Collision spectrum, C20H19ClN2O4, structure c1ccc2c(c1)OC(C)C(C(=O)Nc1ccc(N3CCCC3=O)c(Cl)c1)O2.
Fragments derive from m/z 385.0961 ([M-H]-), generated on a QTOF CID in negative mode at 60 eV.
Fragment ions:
93.035; 100.0 / 108.023; 44.3 / 109.030; 53.1 / 121.030; 21.7 / 173.072; 3.4 / 209.048; 2.0
Collision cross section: 200.1
